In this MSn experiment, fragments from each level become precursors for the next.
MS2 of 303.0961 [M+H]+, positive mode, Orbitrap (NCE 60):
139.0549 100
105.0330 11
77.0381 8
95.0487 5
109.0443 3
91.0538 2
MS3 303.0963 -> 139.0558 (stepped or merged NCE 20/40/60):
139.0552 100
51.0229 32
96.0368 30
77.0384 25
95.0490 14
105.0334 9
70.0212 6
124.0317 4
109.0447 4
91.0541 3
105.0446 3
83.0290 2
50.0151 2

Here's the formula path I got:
C16H16FN2OS+ -(C8H8N2S)-> C8H8FO+
Formula	C16H15FN2OS
Name	2-[(3-fluoro-4-methoxybenzyl)sulfanyl]-1-methyl-1H-benzimidazole
Smiles	COc1ccc(CSc2nc3ccccc3n2C)cc1F
